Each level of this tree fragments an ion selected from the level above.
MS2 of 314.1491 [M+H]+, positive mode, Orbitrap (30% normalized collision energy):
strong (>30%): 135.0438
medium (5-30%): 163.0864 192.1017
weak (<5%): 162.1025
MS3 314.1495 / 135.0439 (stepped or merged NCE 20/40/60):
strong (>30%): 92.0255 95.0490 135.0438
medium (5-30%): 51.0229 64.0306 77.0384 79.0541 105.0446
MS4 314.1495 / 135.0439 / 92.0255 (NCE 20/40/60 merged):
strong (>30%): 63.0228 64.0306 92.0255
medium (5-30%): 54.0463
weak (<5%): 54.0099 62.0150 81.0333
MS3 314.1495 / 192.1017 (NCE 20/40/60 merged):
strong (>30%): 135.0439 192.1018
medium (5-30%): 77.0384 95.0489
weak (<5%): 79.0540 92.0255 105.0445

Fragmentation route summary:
C17H20N3O3+, minus C9H13N3O gives C8H7O2+, minus C2H3O gives C6H4O+
C17H20N3O3+, minus C6H6N2O gives C11H14NO2+
1. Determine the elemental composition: C17H19N3O3
2. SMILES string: COc1ccccc1C(=O)NCCCNC(=O)c1ccccn1
3. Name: N-[3-(o-anisoylamino)propyl]picolinamide
